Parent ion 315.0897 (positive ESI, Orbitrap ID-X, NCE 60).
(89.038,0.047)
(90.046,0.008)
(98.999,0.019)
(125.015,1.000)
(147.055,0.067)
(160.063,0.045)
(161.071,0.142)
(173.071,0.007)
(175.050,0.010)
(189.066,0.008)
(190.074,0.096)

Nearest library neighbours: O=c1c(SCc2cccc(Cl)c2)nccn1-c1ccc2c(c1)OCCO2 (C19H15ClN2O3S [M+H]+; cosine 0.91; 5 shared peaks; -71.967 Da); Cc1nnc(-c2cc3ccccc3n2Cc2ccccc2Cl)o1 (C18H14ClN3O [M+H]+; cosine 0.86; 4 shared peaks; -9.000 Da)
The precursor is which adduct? [M+H]+
Formula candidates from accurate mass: C17H15ClN2O2 (+0.7 ppm), C10H15ClN8S (-1.5 ppm), C13H16FN2O4P (-2.4 ppm); 30 CHNOPSFCl formulas within 5 ppm
Molecular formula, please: C17H15ClN2O2
Telltale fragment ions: 125.015 = chlorobenzyl
Elucidated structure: COc1cc(N)c2nc(OCc3cccc(Cl)c3)ccc2c1
